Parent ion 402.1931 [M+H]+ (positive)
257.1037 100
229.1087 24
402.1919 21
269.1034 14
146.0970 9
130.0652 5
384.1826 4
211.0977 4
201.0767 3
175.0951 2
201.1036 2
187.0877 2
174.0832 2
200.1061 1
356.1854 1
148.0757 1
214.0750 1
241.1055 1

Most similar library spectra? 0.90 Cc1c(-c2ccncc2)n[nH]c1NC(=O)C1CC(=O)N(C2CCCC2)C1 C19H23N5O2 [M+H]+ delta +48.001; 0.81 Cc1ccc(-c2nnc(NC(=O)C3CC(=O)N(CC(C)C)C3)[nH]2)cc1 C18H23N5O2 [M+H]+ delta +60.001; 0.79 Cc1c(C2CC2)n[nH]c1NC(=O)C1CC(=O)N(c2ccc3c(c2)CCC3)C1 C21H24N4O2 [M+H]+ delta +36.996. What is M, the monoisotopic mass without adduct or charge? 401.1852. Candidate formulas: C23H23N5O2 (+1.6 ppm), C16H28N5O5P (+7.5 ppm), C15H30F2N3O5P (-8.2 ppm), C15H31NO11 (-9.7 ppm); 83 CHNOPSFCl formulas within 10 ppm. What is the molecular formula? C23H23N5O2. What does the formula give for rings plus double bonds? 15. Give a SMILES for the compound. Cc1c(-c2ccncc2)n[nH]c1NC(=O)C1CC(=O)N(c2ccc3c(c2)CCC3)C1. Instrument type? Bruker timsTOF Pro 2. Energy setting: 40 eV. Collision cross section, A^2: 211.2.
